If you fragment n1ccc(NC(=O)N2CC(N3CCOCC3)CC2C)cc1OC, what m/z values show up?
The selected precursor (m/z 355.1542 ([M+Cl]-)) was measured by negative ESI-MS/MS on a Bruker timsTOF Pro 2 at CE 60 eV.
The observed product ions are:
108.033/97
123.056/100
132.061/12
135.014/19
Collision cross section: 262.6
